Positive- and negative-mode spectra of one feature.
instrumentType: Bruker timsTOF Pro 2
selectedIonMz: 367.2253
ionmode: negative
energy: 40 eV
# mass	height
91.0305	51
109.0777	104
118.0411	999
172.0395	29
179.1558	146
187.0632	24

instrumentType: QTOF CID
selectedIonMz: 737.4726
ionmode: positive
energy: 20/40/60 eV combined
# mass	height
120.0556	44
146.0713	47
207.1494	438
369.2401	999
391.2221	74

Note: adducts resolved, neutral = 368.2326 from 367.2253 as [M-H]-; 368.2327 from 737.4726 as [2M+H]+.
1. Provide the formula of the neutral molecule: C20H28N6O
2. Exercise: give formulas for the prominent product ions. from the [M-H]- precursor, 179.1558 C11H19N2-, 118.0411 C6H4N3-, 109.0777 C6H9N2-
3. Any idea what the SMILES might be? CC(C)CCn1ncc(C(=O)NC(C)c2nnc3ccccn23)c1C(C)C
